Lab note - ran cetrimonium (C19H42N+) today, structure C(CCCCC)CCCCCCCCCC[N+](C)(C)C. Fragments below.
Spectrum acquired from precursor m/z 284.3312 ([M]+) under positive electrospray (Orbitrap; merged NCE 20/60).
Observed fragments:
ion 41.038: 3.4 = C3H5+
ion 43.054: 2.8 = C3H7+
ion 44.049: 6.9 = C2H6N+
ion 57.070: 13.6 = C4H9+
ion 58.065: 4.5 = C3H8N+
ion 60.080: 45.7 = C3H10N+
ion 71.085: 3.3 = C5H11+
ion 284.331: 100.0 = C19H42N+
